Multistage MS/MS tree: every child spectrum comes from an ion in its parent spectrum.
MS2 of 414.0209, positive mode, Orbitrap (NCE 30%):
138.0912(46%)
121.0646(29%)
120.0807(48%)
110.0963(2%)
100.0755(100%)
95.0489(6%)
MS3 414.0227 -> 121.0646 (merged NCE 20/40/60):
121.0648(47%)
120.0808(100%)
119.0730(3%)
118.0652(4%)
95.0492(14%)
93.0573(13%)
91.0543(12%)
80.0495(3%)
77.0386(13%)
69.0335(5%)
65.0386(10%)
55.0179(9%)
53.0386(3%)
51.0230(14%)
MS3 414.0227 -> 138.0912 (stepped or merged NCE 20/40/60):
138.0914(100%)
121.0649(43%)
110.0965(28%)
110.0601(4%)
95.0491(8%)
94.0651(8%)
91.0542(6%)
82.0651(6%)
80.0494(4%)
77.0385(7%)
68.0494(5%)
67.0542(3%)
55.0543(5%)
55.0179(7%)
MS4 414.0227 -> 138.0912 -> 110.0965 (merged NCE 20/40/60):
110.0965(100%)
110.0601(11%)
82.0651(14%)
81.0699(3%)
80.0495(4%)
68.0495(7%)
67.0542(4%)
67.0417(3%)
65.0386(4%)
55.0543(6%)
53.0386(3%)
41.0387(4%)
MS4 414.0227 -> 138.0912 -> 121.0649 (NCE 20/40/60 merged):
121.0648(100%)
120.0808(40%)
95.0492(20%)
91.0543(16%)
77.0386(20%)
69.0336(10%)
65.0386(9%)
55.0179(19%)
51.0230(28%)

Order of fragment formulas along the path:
C16H18BrClN3O3+ -(C8H9BrClN3O2)-> C8H9O+
C16H18BrClN3O3+ -(C8H6BrClN2O2)-> C8H12NO+ -(CO)-> C7H12N+
C16H18BrClN3O3+ -(C8H6BrClN2O2)-> C8H12NO+ -(H3N)-> C8H9O+
Ion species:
[M+H]+
What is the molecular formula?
C16H17BrClN3O3
What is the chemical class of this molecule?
Organoheterocyclic compounds > Diazanaphthalenes > Benzodiazines
Write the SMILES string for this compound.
O=C(CC1NCCCC1O)Cn1cnc2cc(Br)c(Cl)cc2c1=O
Compound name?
Halofuginone
Detected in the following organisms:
Hydrangea febrifuga
